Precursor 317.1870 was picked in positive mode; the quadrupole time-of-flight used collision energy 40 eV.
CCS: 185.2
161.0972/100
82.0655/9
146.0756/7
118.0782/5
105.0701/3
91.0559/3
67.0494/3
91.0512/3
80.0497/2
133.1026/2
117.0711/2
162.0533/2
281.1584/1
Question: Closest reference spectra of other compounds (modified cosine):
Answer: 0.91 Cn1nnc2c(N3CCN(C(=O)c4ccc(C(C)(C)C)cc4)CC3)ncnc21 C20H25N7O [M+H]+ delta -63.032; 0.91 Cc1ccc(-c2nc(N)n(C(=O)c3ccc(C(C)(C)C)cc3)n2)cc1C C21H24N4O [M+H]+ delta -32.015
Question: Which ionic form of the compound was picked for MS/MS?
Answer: [M+H]+
Question: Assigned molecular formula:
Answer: C18H24N2O3
Question: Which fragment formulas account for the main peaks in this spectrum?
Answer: 161.0972 C11H13O+, 118.0782 C9H10+, 82.0655 C5H8N+
Question: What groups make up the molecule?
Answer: amide, alcohol, benzene ring, alkyne
Question: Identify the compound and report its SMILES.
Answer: C#CCC(CO)NC(=O)CNC(=O)c1ccc(C(C)(C)C)cc1
